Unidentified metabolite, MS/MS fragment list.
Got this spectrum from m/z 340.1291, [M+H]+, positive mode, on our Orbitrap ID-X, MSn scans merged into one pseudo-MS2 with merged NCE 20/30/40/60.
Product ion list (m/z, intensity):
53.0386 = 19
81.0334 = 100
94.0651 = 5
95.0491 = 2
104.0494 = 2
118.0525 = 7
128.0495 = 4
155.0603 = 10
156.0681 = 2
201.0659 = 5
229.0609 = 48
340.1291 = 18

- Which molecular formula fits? C18H17N3O4
- SMILES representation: Cc1c(C(=O)O)cnn1-c1ccc(C(=O)N(C)Cc2ccoc2)cc1
